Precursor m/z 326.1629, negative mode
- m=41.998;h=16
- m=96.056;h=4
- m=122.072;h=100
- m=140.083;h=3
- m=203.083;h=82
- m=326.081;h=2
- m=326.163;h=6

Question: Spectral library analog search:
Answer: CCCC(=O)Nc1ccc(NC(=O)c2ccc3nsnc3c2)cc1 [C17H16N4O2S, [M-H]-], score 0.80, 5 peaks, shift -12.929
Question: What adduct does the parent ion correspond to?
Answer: [M-H]-
Question: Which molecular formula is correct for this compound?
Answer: C17H21N5O2
Question: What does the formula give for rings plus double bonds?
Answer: 10
Question: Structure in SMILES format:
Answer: CCc1nc(C(C)NC(=O)c2ccc3c(c2)CCN3C(C)=O)n[nH]1
Question: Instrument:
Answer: Orbitrap ID-X
Question: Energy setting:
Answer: NCE 30
